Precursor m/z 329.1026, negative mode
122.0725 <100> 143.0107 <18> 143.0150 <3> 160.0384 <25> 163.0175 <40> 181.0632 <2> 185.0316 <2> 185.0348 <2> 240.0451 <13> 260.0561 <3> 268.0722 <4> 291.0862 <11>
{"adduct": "[M-H]-", "formula": "C14H14F4N4O", "fragments": "163.0175 C7H3F4-; 160.0384 C7H5F3N-; 122.0725 C6H8N3-", "groups": "amide, benzene ring, trifluoromethyl, aryl fluoride", "smiles": "CCC(NC(=O)c1cccc(C(F)(F)F)c1F)c1nc(C)n[nH]1", "instrument": "Bruker timsTOF Pro 2", "collision_energy": "40 eV", "ccs": "174.6"}
